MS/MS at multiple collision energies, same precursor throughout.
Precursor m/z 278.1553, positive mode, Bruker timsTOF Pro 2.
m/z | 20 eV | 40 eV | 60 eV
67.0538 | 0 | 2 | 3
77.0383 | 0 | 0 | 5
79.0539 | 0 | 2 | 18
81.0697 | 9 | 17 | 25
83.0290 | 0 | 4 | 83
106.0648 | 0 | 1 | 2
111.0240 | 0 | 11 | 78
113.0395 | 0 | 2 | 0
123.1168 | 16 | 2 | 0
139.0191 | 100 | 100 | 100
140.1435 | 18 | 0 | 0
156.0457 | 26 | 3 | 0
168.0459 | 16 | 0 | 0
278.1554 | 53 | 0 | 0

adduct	[M+H]+
fragments	168.0459 C8H7FNO2+, 156.0457 C7H7FNO2+, 140.1435 C9H18N+, 139.0191 C7H4FO2+, 123.1168 C9H15+, 111.0240 C6H4FO+, 83.0290 C5H4F+, 81.0697 C6H9+
formula	C16H20FNO2
smiles	O=C(NC1CC1C1CCCCC1)c1ccc(O)c(F)c1
